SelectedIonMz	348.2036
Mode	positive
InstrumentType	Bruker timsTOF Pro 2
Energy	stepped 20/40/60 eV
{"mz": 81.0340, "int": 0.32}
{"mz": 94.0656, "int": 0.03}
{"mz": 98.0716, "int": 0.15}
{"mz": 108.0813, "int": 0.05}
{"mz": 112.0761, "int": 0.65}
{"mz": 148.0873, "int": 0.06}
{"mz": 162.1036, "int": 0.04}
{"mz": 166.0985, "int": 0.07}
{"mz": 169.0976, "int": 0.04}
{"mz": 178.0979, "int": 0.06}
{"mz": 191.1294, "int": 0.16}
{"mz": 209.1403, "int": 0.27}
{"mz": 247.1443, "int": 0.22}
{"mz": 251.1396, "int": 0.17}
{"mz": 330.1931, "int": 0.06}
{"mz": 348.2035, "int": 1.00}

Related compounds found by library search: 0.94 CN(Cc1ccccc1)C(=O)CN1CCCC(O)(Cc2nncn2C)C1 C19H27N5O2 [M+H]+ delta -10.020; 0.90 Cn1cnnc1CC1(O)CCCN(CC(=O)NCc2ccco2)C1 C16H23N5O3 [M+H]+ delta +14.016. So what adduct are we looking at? [M+H]+. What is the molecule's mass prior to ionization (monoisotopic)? 347.1957. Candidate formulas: C17H25N5O3 (+1.7 ppm), C14H29ClF3N3O (+3.5 ppm), C13H29F3N3O2P (+4.0 ppm), C11H27F2N5O5 (-4.9 ppm); 24 CHNOPSFCl formulas within 10 ppm. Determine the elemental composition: C17H25N5O3. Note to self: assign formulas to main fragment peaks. 251.1396 C13H19N2O3+, 247.1443 C14H19N2O2+, 209.1403 C10H17N4O+, 191.1294 C10H15N4+, 166.0985 C8H12N3O+, 112.0761 C6H10NO+, 98.0716 C4H8N3+, 81.0340 C5H5O+. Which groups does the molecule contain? amide, alcohol, tertiary amine, piperidine, furan. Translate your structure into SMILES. CN(Cc1ccco1)C(=O)CN1CCCC(O)(Cc2nncn2C)C1.
